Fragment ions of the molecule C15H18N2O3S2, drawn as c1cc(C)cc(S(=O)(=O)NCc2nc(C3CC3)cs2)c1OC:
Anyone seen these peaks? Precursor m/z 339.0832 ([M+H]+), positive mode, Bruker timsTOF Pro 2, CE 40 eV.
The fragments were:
77.0396 | 7; 91.0546 | 16; 93.0579 | 2; 93.0704 | 3; 94.0655 | 9; 97.0111 | 58; 98.0185 | 47; 104.0500 | 7; 105.0577 | 7; 110.0063 | 9; 110.0189 | 9; 111.0268 | 24; 138.0376 | 100; 153.0488 | 3
CCS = 177.7
